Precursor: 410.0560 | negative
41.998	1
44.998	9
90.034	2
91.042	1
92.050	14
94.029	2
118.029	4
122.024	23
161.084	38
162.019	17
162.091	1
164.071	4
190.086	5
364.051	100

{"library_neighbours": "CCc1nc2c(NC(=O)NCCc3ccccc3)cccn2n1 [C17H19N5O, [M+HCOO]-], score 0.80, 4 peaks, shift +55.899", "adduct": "[M+HCOO]-", "formula": "C18H17Cl2NO3", "groups": "ester; amide; benzene ring; aryl chloride", "smiles": "CC(C)C(=O)Nc1cccc(C(=O)OCc2ccc(Cl)c(Cl)c2)c1", "instrument": "Orbitrap ID-X", "collision_energy": "NCE 15/20/60 merged"}
